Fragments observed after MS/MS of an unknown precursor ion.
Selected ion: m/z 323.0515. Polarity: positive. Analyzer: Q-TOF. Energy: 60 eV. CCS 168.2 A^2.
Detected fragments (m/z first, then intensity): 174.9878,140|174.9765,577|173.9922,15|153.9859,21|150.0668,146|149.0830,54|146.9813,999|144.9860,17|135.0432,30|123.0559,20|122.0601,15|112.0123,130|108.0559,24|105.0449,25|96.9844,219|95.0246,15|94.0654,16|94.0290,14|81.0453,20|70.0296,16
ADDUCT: [M+H]+
FORMULA: C14H9ClF2N4O
SMILES: Cn1[nH]cc2c(=NC(=O)c3cc(F)c(Cl)cc3F)ccnc1-2
